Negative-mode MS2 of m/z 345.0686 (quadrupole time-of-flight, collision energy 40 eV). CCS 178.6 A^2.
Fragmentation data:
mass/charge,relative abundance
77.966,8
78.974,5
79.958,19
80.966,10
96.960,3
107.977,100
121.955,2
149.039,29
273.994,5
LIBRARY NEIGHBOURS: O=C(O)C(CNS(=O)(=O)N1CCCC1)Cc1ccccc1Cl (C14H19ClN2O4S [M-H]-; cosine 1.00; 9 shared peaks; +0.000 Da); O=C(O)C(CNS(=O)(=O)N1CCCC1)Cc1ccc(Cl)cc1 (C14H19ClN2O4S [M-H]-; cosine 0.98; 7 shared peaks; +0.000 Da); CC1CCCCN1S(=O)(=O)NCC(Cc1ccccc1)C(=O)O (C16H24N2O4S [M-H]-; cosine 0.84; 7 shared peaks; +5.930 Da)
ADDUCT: [M-H]-
FORMULA: C14H19ClN2O4S
FRAGMENTS: 273.994 C10H9ClNO4S-, 149.039 C4H9N2O2S-, 79.958 O3S-, 78.974 HNO2S-, 77.966 NO2S-
NEUTRAL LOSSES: C4H9N (pyrrolidine) to 273.994
GROUPS: carboxylic acid; sulfonamide; benzene ring; pyrrolidine; aryl chloride
SMILES: O=C(O)C(CNS(=O)(=O)N1CCCC1)Cc1cccc(Cl)c1
